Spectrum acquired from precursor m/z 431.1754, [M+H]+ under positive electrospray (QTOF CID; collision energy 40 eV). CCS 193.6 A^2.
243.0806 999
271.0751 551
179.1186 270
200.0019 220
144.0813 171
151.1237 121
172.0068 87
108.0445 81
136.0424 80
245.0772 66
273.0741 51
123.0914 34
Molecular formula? C21H26N4O4S. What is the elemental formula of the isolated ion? C21H27N4O4S+. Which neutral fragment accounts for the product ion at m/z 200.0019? C14H21N3. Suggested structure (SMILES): CCN(CC)S(=O)(=O)c1ccc(=O)n(CC(=O)NCCc2c[nH]c3ccccc23)c1. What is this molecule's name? 2-[5-(diethylsulfamoyl)-2-oxo-1,2-dihydropyridin-1-yl]-N-[2-(1H-indol-3-yl)ethyl]acetamide.
